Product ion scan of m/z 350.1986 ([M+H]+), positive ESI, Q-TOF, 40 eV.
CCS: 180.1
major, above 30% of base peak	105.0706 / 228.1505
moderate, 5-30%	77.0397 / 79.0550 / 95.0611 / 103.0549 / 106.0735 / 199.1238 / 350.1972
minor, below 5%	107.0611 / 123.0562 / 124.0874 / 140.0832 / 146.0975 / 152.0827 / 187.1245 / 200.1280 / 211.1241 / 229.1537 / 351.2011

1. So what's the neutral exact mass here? 349.1903
2. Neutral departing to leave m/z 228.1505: C6H6N2O
3. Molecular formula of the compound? C20H23N5O
4. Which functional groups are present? amide; benzene ring; imidazole; pyrazole
5. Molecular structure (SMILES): Cn1cc(CC(=O)N2CCc3c(ncn3CCc3ccccc3)C2)cn1
6. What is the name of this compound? 2-(1-methyl-1H-pyrazol-4-yl)-1-[1-(2-phenylethyl)-1H,4H,5H,6H,7H-imidazo[4,5-c]pyridin-5-yl]ethan-1-one
